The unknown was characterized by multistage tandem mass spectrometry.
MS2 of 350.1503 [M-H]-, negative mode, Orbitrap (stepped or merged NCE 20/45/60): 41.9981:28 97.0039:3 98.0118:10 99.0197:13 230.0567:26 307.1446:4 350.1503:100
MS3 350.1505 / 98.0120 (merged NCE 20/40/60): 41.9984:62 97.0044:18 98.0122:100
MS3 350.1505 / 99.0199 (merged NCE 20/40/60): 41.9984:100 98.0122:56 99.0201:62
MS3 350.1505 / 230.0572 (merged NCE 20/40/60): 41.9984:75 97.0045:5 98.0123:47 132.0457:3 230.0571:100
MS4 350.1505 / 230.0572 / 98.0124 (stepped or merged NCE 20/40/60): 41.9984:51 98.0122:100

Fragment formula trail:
C20H20N3O3-, minus C17H18NO gives C3H2N2O2-
C20H20N3O3-, minus C17H17NO gives C3H3N2O2-
C20H20N3O3-, minus C9H12 gives C11H8N3O3-, minus C8H6NO gives C3H2N2O2-
From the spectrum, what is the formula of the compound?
C20H21N3O3
Report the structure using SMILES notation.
CC(C)(C(=O)Nc1ccc(CC2NC(=O)NC2=O)cc1)c1ccccc1
